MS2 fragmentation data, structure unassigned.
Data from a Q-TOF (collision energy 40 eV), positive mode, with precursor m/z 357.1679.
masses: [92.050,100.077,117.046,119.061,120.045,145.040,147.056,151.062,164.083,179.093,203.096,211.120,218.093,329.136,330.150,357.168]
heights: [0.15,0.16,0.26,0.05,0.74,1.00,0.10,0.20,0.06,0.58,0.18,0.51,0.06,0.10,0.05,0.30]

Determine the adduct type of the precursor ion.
[M+H]+
Which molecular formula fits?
C17H20N6O3
Molecular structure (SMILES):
C1(OC)CC(c2n[nH]c(=O)n2CC)N(C(=O)c2ccc3cncn3c2)C1
